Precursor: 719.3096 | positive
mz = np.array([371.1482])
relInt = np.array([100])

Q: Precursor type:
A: [2M+Na]+
Q: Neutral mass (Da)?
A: 348.1586
Q: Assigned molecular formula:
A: C20H20N4O2
Q: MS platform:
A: Bruker timsTOF Pro 2
Q: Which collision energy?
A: 40 eV
Q: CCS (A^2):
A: 275.3
